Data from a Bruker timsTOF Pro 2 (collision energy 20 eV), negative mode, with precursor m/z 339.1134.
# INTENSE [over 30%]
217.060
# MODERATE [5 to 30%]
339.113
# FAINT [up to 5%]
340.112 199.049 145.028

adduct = [M-H]-
formula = C17H16F4N2O
precursor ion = C17H15F4N2O-
rdbe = 9
smiles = O=C(CNc1ccc(C(F)(F)F)cc1)NCCc1ccc(F)cc1
